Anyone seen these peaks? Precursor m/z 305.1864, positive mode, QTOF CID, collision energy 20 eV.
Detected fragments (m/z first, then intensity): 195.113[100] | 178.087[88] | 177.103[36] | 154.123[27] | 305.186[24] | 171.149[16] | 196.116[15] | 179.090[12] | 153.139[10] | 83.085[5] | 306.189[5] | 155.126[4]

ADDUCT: [M+H]+
FORMULA: C17H24N2O3
SMILES: C(C(=O)NCCNC(=O)Cc1cccc(O)c1)C1CCCC1
